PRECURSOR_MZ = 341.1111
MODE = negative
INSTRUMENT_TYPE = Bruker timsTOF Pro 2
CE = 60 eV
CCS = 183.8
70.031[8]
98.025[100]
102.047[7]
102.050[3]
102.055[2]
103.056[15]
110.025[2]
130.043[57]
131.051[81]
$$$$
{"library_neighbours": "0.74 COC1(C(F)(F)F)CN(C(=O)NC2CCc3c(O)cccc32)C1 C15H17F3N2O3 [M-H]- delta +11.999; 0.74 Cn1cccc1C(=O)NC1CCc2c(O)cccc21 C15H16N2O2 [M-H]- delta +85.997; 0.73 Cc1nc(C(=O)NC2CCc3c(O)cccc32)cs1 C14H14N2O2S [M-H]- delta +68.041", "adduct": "[M-H]-", "formula": "C16H17F3N2O3", "smiles": "O=C(NC1CCc2c(O)cccc21)C1CC(=O)N(CC(F)(F)F)C1"}
